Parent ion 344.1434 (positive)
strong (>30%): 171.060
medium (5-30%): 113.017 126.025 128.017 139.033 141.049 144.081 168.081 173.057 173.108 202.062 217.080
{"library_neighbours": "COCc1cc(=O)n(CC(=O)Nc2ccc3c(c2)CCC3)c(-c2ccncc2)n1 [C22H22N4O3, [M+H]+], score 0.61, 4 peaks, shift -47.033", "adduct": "[M+H]+", "candidate_formulas": "C18H21N3O2S (+2.0 ppm), C16H26NO3PS (-2.8 ppm), C23H18FNO (-3.3 ppm); 60 CHNOPSFCl formulas within 10 ppm", "formula": "C18H21N3O2S", "groups": "amide, methoxy, aniline nitrogen, benzene ring, thiazole, alkyne", "smiles": "c1sc(N(CCOC)C(C)=O)nc1CN(C)c1cccc(C#C)c1", "name": "N-(4-{[(3-ethynylphenyl)(methyl)amino]methyl}-1,3-thiazol-2-yl)-N-(2-methoxyethyl)acetamide", "instrument": "Bruker timsTOF Pro 2", "collision_energy": "40 eV", "ccs": "176.7"}
